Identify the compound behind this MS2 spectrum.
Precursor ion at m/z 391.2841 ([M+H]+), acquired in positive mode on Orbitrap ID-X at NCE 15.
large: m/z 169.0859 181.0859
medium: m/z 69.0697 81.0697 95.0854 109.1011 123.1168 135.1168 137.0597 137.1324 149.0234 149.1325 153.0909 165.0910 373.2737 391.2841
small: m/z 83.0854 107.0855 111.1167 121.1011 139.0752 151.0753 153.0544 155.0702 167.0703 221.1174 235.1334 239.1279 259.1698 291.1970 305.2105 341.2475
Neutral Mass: 390.2770
Precursor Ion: C24H39O4+
Fragments: 181.0859 C10H13O3+, 169.0859 C9H13O3+, 109.1011 C8H13+
Diagnostic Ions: 69.0697 = prenyl cation
Formula: C24H38O4
Rdbe: 6
Class: Prenol lipids
Np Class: Terpenoids / Meroterpenoids / Prenyl quinone meroterpenoids
Groups: ketone; alcohol; methoxy; prenyl
Smiles: COC1=C(OC)C(O)C(CC=C(C)CCC=C(C)CCC=C(C)C)C(C)C1=O
Name: antroquinonol
